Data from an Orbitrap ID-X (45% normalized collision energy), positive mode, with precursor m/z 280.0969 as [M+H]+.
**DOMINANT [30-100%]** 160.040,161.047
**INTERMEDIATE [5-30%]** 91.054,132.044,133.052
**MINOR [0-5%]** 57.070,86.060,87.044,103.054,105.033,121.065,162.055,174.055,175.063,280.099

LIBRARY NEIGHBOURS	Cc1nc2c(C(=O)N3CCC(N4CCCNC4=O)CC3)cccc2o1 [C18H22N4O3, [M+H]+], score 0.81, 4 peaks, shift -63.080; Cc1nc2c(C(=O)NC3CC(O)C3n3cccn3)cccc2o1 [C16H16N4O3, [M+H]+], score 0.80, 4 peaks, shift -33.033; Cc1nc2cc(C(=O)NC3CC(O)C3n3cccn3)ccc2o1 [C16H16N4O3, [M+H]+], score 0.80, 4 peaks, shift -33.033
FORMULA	C17H13NO3
RDBE	12
SMILES	O=C(COc1cccc2c(=O)[nH]ccc12)c1ccccc1
